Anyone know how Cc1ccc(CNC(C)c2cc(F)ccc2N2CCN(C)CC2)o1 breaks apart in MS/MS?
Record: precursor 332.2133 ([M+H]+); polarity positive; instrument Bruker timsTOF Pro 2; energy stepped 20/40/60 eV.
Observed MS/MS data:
strong (>30%): 221.145 [C13H18FN2+]
medium (5-30%): 95.050 [C6H7O+] 148.057 [C9H7FN+] 149.064 [C9H8FN+] 150.072 [C9H9FN+] 162.072 [C10H9FN+] 163.079 [C10H10FN+] 178.104 [C11H13FN+] 206.122 [C12H15FN2+]
weak (<5%): 70.066 [C4H8N+] 135.049 [C8H6FN+] 136.056 [C8H7FN+] 164.087 [C10H11FN+]
Ion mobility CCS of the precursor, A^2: 268.4
